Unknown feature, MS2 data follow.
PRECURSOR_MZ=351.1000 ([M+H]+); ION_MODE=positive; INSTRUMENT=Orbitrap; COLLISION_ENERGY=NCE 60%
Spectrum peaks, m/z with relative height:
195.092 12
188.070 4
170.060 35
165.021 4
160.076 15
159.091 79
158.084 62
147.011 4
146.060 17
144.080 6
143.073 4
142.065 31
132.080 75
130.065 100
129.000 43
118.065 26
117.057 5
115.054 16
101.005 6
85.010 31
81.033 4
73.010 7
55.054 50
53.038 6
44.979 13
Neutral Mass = 350.0936
Precursor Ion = C16H19N2O5S+
Fragments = 159.091 C10H11N2+, 158.084 C10H10N2+, 132.080 C9H10N+, 130.065 C9H8N+, 55.054 C4H7+
Diagnostic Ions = 159.091 = tryptophan immonium, 130.065 = indolylmethyl (quinolinium)
Formula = C16H18N2O5S
Rdbe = 9
Groups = carboxylic acid; amide; benzene ring; indole
Smiles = O=C(NC(Cc1c[nH]c2ccccc12)C(=O)O)C1CCS(=O)(=O)C1
